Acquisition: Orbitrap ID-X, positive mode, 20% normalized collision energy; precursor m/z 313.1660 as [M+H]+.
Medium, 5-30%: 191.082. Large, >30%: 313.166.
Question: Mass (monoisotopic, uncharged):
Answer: 312.1586
Question: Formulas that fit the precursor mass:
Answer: C17H20N4O2 (+0.3 ppm), C9H22ClFN8O (-0.6 ppm), C17H28OS2 (+1.8 ppm), C14H24ClF3N2 (+2.3 ppm), C9H24N6O4S (+2.4 ppm); 16 CHNOPSFCl formulas within 5 ppm
Question: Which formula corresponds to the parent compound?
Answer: C17H20N4O2
Question: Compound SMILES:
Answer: CCc1cc(N2CCN(c3ccc(C(=O)O)cn3)CC2)ccn1
